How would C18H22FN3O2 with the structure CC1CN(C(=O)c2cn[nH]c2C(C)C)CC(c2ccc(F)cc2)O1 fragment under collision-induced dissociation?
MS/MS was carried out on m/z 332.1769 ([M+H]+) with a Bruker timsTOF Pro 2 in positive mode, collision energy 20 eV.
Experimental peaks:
mz	RelativeIntensity	annotation
123.025	2	C7H4FO+
137.071	100	C7H9N2O+
178.103	6	C11H13FN+
196.113	21	C11H15FNO+
231.129	17
314.166	4	C18H21FN3O+
332.177	34	C18H23FN3O2+
CCS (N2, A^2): 183.6
